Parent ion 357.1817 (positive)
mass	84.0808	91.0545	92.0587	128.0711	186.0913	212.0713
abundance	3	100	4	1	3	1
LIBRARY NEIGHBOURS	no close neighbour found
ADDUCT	[M+H]+
NEUTRAL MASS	356.1736
FORMULA	C20H24N2O4
GROUPS	amide; alcohol; benzene ring; pyridine; piperidine
SMILES	O=C(c1ccc(OCc2ccccc2)nc1)N1CCCC(OCCO)C1
INSTRUMENT	Bruker timsTOF Pro 2
COLLISION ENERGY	40 eV
CCS	187.4
